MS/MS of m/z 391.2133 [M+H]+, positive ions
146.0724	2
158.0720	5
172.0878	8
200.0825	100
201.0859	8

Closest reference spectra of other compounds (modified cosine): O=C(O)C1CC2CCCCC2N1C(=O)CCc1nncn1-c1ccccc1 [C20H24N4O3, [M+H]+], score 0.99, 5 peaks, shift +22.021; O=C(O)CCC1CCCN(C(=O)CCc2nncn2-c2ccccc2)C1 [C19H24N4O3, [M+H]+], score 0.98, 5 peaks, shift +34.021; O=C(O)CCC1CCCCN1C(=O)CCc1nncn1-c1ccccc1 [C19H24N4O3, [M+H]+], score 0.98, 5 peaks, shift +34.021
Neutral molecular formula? C23H26N4O2
Structural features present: amide, alcohol, benzene ring, piperidine
Tentative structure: O=C(CCc1nncn1-c1ccccc1)N1CCC(c2ccccc2)C(CO)C1
Which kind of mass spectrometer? Bruker timsTOF Pro 2
Which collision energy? 40 eV
Collision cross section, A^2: 197.5
